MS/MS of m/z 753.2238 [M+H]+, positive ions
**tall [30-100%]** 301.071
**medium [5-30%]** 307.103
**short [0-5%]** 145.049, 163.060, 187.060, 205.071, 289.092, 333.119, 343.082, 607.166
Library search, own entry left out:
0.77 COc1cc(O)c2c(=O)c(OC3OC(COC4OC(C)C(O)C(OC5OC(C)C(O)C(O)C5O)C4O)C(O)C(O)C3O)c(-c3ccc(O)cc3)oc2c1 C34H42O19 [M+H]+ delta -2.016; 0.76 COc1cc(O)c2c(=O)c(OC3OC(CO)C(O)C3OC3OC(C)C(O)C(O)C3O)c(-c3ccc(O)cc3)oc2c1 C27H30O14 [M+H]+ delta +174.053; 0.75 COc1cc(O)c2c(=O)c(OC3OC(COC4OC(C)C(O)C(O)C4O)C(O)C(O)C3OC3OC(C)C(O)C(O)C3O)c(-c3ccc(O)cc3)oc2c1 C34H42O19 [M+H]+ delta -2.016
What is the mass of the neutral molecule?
752.2164
Formula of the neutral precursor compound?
C34H40O19
Structure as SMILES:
COc1cc(O)c2c(=O)c(OC3OC(COC(=O)CC(C)(O)CC(=O)O)C(OC4OC(C)C(O)C(O)C4O)C(O)C3O)c(-c3ccc(O)cc3)oc2c1
Instrument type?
Orbitrap ID-X
CE:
15% (normalized)
